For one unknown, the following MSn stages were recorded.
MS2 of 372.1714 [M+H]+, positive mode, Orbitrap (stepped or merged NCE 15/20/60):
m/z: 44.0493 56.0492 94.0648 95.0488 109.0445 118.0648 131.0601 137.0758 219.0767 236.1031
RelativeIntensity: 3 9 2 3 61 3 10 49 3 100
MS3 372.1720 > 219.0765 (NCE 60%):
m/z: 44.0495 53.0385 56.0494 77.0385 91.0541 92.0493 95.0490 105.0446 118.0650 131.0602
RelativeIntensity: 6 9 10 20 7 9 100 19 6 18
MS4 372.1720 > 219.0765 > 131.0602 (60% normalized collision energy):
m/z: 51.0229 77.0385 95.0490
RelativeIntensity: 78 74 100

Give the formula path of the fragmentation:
C20H23FN3O3+ -(C9H12FN)-> C11H11N2O3+ -(C3H4O3)-> C8H7N2+
1. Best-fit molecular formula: C20H22FN3O3
2. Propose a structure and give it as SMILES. OC(CNC(C)(C)c1cccc(F)c1)Cn1c(-c2ccccc2)noc1=O
